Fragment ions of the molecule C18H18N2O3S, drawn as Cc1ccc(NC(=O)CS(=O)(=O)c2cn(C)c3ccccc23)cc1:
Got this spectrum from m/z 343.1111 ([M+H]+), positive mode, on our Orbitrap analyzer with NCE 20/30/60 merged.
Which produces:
108.080	68	C7H10N+
130.065	21	C9H8N+
131.073	100	C9H9N+
144.081	50
146.060	39	C9H8NO+
194.027	23	C9H8NO2S+
261.139	7
343.111	16	C18H19N2O3S+
